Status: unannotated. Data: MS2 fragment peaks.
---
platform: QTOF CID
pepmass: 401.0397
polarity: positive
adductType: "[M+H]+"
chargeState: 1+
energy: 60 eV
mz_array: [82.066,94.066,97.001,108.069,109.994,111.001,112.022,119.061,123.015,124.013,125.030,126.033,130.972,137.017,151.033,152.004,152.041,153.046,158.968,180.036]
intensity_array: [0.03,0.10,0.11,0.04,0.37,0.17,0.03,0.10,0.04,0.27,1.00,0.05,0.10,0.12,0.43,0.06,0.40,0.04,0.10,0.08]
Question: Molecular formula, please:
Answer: C16H17ClN2O4S2
Question: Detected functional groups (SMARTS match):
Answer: ester, sulfonamide, benzene ring, thiazole, aryl chloride
Question: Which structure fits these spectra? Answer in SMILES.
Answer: CCOC(=O)c1nc2c(s1)N(S(=O)(=O)c1cccc(Cl)c1)CCCC2
